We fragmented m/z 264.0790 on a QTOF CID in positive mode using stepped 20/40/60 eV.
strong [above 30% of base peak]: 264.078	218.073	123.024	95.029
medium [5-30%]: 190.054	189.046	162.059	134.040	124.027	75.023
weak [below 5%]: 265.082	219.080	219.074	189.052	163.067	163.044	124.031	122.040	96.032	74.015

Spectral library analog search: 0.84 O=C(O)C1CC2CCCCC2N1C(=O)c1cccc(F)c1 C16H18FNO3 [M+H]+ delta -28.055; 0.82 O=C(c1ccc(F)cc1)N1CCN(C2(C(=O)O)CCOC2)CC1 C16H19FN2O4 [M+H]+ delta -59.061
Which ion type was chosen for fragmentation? [M+H]+
Top-ranked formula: C12H10FN3O3
Neutral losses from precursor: CH2O2 (formic acid (or H2O + CO)) to 218.073
Any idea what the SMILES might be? O=C(O)Cn1cc(NC(=O)c2ccccc2F)cn1
